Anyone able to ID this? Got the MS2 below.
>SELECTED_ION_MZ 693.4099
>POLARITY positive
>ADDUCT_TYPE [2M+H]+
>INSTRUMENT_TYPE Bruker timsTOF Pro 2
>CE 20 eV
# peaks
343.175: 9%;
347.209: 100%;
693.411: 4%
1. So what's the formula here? C18H26N4O3
2. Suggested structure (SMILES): CC(C)c1nc(C2CCN(C(=O)C3CC(=O)N(C4CC4)C3)CC2)no1
